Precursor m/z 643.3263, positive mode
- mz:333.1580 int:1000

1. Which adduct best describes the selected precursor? [2M+Na]+
2. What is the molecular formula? C19H22N2O2
3. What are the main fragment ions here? 333.1580 C19H22N2NaO2+
4. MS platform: Bruker timsTOF Pro 2
5. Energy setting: 40 eV
6. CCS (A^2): 254.5
